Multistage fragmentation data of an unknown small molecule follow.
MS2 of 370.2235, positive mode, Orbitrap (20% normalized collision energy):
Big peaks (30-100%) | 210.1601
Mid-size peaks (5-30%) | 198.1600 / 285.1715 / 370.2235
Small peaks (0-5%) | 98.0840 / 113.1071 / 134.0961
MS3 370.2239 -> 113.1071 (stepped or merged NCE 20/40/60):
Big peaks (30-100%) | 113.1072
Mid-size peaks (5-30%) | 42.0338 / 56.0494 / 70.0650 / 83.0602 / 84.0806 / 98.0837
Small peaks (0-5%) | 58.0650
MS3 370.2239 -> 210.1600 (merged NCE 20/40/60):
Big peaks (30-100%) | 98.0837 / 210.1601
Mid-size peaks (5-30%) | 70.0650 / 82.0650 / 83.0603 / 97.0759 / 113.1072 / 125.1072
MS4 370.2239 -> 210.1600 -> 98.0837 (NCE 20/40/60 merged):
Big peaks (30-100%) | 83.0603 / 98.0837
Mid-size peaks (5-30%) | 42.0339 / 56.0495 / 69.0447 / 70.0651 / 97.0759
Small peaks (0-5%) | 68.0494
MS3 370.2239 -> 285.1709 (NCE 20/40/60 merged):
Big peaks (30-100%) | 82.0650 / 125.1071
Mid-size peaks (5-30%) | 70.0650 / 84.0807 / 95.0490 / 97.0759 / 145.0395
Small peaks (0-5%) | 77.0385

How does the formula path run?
C20H28N5O2+ -(C14H15N3O2)-> C6H13N2+
C20H28N5O2+ -(C9H8N2O)-> C11H20N3O+ -(C6H10NO)-> C5H10N2+
C20H28N5O2+ -(C4H7NO)-> C16H21N4O+
Question: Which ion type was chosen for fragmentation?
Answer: [M+H]+
Question: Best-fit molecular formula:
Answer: C20H27N5O2
Question: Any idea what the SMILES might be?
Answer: CC(C(=O)NC1CC1)N1CCN(CCc2nc(-c3ccccc3)no2)CC1
